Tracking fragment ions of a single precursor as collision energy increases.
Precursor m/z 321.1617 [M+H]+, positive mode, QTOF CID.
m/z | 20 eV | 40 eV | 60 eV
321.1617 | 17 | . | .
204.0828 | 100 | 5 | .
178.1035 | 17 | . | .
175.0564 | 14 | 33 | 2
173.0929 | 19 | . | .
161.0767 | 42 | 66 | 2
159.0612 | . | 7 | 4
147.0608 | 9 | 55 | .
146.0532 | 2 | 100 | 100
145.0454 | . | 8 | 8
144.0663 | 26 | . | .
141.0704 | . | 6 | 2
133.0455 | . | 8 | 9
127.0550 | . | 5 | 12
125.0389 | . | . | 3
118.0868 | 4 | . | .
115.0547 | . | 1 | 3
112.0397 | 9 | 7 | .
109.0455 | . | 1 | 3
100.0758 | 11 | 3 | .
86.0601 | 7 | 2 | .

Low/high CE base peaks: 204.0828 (C12H11FNO+) / 146.0532 (C10H7F+).
Formula:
C17H21FN2O3
Structure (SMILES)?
COC(=O)CCCNC(=O)N1CC=C(c2ccc(F)cc2)CC1
Structure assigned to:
methyl 4-{[4-(4-fluorophenyl)-1,2,3,6-tetrahydropyridine-1-carbonyl]amino}butanoate
